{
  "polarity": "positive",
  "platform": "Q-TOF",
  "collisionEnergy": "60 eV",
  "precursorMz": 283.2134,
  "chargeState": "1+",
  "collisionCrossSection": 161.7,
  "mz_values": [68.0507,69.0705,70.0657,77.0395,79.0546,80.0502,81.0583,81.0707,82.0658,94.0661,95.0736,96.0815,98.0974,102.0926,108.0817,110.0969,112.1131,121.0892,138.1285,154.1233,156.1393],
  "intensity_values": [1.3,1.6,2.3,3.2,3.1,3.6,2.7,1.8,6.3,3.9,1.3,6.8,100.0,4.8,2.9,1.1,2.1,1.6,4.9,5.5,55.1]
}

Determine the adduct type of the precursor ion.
[M+H]+
Composition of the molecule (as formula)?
C14H26N4O2
Propose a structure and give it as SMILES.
Cc1nc(CN(C)CC2CCN(CC(C)O)CC2)no1
Proper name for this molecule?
1-[4-({methyl[(5-methyl-1,2,4-oxadiazol-3-yl)methyl]amino}methyl)piperidin-1-yl]propan-2-ol
